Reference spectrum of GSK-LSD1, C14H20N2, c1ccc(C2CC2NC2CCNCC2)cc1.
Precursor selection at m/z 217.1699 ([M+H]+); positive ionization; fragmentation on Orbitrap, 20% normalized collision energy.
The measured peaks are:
```text
- 56.049=19 (C3H6N+)
- 58.065=13 (C3H8N+)
- 70.065=3 (C4H8N+)
- 82.065=15 (C5H8N+)
- 84.081=25 (C5H10N+)
- 91.054=7 (C7H7+)
- 119.086=11 (C9H11+)
- 134.096=3 (C9H12N+)
- 162.128=100 (C11H16N+)
- 174.128=23 (C12H16N+)
- 188.144=6 (C13H18N+)
- 217.171=10 (C14H21N2+)
```
